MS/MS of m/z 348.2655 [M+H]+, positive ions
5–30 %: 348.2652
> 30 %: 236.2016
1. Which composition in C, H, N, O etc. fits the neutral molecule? C20H33N3O2
2. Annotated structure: CC(C)c1noc(C(NC2CCCC(C3CC3)C2)C2CCOCC2)n1
3. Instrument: Bruker timsTOF Pro 2
4. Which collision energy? 20 eV
5. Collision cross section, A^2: 186.2
